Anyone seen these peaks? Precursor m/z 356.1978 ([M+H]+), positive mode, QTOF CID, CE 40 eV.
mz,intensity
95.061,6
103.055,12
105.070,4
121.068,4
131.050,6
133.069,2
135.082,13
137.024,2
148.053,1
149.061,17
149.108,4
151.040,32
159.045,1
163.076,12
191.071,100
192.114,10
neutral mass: 355.1896
precursor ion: C20H26N3O3+
fragments: 191.071 C11H11O3+, 151.040 C8H7O3+, 149.061 C9H9O2+
formula: C20H25N3O3
rdbe: 10
groups: amide; methoxy; benzene ring; pyrrolidine; pyrazole
smiles: COc1cc(OC2CC2)ccc1C(=O)N1CCC(Cc2cnn(C)c2)C1
